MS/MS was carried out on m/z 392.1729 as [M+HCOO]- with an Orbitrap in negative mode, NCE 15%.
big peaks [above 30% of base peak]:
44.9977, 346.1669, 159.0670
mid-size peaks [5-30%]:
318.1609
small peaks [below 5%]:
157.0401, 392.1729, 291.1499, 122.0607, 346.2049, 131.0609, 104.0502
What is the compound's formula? C20H21N5O
Parent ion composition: C21H22N5O3-
Structure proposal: c1ccccc1C1(C)CC(NC(=O)Cc2ccc(-n3cnnn3)cc2)C1
